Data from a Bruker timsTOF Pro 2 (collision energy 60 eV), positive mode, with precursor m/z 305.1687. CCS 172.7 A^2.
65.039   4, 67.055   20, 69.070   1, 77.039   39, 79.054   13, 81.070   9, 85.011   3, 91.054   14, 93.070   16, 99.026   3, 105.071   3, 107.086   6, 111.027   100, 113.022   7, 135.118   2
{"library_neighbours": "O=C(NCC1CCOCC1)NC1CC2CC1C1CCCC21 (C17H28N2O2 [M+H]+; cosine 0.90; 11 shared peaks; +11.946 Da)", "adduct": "[M+H]+", "formula": "C17H24N2OS", "precursor_ion": "C17H25N2OS+", "fragments": "111.027 C6H7S+; 93.070 C7H9+; 91.054 C7H7+; 77.039 C6H5+; 67.055 C5H7+", "smiles": "O=C(NCCc1cccs1)NC1CC2CC1C1CCCC21"}
